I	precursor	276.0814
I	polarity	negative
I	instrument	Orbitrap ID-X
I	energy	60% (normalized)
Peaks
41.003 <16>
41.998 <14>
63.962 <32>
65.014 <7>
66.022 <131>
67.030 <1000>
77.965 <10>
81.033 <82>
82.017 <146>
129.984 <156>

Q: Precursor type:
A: [M-H]-
Q: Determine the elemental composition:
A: C13H15N3O2S
Q: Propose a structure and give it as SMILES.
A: c1ccc2c(c1)C(NS(=O)(=O)c1cn[nH]c1)CCC2
